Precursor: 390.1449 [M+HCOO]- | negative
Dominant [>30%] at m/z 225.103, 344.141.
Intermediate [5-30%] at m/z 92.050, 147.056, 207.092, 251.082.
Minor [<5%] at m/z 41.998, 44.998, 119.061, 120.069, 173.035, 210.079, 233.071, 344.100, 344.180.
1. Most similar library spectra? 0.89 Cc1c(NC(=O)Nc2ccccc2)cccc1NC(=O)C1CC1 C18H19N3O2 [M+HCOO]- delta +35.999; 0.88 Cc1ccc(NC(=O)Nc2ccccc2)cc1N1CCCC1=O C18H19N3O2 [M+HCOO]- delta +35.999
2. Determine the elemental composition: C21H19N3O2
3. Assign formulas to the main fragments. 251.082 C15H11N2O2-, 233.071 C15H9N2O-, 225.103 C14H13N2O-, 207.092 C14H11N2-, 147.056 C8H7N2O-, 119.061 C7H7N2-, 92.050 C6H6N-
4. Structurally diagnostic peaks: 41.998 = cyanate
5. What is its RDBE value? 14
6. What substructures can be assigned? amide, urea, benzene ring
7. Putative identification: N-{4-[(anilinocarbonyl)amino]-2-methylphenyl}benzamide
8. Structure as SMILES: c1(C(=O)Nc2ccc(NC(=O)Nc3ccccc3)cc2C)ccccc1
9. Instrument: Orbitrap ID-X
10. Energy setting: NCE 15/20/60 merged
